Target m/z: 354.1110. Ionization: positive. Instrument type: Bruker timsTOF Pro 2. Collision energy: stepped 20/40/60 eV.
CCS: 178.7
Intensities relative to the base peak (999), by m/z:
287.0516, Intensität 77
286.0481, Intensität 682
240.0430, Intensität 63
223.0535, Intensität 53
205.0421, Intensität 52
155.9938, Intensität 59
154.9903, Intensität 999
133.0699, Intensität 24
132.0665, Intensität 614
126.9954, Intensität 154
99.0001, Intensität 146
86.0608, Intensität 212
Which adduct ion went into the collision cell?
[M+H]+
Formula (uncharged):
C17H20ClNO5
Anyone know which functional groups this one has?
carboxylic acid, amide, benzene ring, morpholine, aryl chloride
Proposed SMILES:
O=C(c1cc(Cl)ccc1OC1CCCC1)N1CCOC(C(=O)O)C1
